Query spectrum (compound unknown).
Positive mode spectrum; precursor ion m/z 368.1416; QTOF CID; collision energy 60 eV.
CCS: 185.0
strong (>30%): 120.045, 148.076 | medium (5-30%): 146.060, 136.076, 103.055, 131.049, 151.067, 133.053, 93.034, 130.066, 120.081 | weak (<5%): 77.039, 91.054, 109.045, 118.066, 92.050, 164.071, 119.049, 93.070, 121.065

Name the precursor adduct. [M+H]+. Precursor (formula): C20H19FN3O3+. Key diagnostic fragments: 109.045 = fluorobenzyl; 77.039 = phenyl. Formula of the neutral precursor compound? C20H18FN3O3. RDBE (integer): 13. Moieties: lactam; benzene ring; aryl fluoride. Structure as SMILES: Cc1ccc(-c2noc(CCN3C(=O)C(C)Oc4ccccc43)n2)cc1F.
